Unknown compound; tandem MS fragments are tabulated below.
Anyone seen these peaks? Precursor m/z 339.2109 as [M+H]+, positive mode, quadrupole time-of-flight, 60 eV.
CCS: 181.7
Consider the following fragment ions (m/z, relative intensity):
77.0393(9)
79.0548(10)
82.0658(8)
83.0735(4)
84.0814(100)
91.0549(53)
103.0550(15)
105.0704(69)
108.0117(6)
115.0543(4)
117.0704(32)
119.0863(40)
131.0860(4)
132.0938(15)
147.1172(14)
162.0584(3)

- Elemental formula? C18H30N2O2S
- Propose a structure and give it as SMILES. N(C)(CCc1ccc(C(C)C)cc1)C1CCN(S(C)(=O)=O)CC1
